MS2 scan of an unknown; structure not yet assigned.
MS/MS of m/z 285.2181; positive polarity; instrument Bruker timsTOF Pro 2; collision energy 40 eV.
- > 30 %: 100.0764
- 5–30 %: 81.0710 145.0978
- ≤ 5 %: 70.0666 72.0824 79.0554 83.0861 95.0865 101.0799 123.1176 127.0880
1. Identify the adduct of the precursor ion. [M+H]+
2. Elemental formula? C15H28N2O3
3. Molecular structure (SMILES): C1CCCCC1C(C)(CO)NC(=O)C1CN(C)CCO1
